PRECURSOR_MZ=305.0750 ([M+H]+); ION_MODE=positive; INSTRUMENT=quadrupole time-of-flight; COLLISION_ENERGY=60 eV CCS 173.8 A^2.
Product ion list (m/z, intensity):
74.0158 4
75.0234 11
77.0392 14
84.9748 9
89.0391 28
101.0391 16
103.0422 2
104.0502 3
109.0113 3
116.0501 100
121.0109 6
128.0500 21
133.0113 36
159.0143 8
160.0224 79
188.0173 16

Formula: C18H12N2OS
Smiles: C#Cc1cccc(NC(=O)c2csc(-c3ccccc3)n2)c1
